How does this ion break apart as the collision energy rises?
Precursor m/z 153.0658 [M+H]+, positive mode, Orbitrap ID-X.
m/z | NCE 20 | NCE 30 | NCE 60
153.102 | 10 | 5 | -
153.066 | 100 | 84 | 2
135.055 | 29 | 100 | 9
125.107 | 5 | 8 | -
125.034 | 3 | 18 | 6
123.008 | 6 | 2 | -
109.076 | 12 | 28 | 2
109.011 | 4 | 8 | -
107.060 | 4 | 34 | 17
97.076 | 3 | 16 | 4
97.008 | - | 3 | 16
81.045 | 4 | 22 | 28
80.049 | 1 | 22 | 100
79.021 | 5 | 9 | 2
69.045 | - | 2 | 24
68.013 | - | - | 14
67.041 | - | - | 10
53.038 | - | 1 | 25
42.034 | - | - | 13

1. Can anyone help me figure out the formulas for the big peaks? 135.055 C7H7N2O+, 125.034 C5H5N2O2+, 109.076 C6H9N2+, 107.060 C6H7N2+, 97.076 C5H9N2+, 81.045 C4H5N2+, 69.045 C3H5N2+
2. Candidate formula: C7H8N2O2
3. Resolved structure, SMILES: c12c(C(=O)O)cnn1CCC2
